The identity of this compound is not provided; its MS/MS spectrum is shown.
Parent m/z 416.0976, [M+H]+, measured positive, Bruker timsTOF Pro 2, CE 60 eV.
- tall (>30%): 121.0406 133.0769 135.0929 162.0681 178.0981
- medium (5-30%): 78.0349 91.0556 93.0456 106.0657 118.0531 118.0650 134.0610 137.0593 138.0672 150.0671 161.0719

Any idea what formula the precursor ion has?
C20H23BrN3O2+
Peak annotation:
178.0981 C9H12N3O+; 162.0681 C8H8N3O+; 161.0719 C9H9N2O+; 150.0671 C7H8N3O+; 138.0672 C6H8N3O+; 135.0929 C8H11N2+; 133.0769 C8H9N2+; 121.0406 C6H5N2O+
Label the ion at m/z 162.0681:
C8H8N3O+
Which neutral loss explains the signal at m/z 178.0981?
C11H11BrO
Which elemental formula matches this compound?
C20H22BrN3O2
Proposed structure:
O=C(NC1(c2cccc(Br)c2)CCOCC1)c1ccc(NC2CC2)nc1
